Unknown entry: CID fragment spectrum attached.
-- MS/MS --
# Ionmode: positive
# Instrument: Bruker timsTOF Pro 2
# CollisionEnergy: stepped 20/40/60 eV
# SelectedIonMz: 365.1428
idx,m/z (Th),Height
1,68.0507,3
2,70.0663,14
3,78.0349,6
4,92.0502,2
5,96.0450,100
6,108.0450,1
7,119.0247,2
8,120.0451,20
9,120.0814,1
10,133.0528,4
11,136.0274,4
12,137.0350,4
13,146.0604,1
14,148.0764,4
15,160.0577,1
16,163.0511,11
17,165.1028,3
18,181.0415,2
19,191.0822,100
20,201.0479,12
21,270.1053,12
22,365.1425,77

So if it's [M+H]+, the molecule itself is 365.1428 - 1.0073 = 364.1355 Da.
Elemental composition C17H18F2N4O3 (+2.3 ppm, RDBE 10), picked from 97 formulas within 10 ppm.
The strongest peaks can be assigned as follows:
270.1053 C12H14F2N3O2+, loss of C5H5NO
201.0479 C8H7F2N2O2+, loss of C9H12N2O
137.0350 C6H5N2O2+, loss of C11H14F2N2O
70.0663 C4H8N+, loss of C13H11F2N3O3; pyrrolinium (proline/pyrrolidine immonium)
Compound: c1ccncc1OC1CCN(C(=O)Nc2cccnc2OCC(F)F)C1; Formula: C17H18F2N4O3
